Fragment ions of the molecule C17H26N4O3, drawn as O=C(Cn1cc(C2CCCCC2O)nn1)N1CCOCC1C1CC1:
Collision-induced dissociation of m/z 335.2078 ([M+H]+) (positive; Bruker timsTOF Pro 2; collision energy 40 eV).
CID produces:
# peak_mz	RelativeIntensity
72.045	0.05
79.055	0.06
85.052	0.08
86.061	0.06
95.086	0.08
101.071	0.05
105.071	0.05
106.065	0.15
111.056	0.06
112.076	0.13
123.081	0.09
126.092	0.14
134.097	1.00
140.108	0.17
205.135	0.09
